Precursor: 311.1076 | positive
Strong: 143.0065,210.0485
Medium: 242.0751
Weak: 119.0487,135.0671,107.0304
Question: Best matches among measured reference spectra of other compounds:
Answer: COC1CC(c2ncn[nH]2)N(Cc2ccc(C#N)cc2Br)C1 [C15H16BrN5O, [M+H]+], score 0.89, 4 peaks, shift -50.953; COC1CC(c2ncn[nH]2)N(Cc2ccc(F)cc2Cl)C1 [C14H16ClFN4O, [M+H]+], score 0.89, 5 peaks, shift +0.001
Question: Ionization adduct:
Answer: [M+H]+
Question: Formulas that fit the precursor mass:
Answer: C14H16ClFN4O (+2.1 ppm), C11H14N6O5 (-7.2 ppm), C9H18F4N2O3S (+9.3 ppm), C15H19FN2S2 (+9.5 ppm); 53 CHNOPSFCl formulas within 10 ppm
Question: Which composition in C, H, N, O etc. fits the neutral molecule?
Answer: C14H16ClFN4O
Question: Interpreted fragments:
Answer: 242.0751 C12H14ClFNO+; 210.0485 C11H10ClFN+; 143.0065 C7H5ClF+
Question: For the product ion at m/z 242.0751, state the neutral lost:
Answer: C2H3N3
Question: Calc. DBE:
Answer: 8
Question: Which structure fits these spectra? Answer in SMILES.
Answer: COC1CC(c2ncn[nH]2)N(Cc2cc(F)ccc2Cl)C1
Question: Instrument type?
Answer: Bruker timsTOF Pro 2
Question: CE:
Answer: 40 eV
Question: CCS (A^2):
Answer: 163.5
